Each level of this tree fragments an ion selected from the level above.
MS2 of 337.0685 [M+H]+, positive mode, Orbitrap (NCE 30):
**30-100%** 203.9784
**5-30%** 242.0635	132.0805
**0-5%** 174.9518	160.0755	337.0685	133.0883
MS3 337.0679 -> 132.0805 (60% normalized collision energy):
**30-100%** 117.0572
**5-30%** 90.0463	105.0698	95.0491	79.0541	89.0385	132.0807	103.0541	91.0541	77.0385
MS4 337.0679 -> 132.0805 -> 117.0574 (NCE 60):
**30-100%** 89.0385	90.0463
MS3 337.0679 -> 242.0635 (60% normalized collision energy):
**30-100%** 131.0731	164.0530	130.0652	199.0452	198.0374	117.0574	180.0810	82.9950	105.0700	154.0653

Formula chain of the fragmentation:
C15H17N2O3S2+ -(C6H7NO3S2)-> C9H10N+ -(CH3)-> C8H7N+
C15H17N2O3S2+ -(CH5NO2S)-> C14H12NOS+
formula: C15H16N2O3S2
smiles: CNS(=O)(=O)c1csc(C(=O)N2CCc3cccc(C)c32)c1
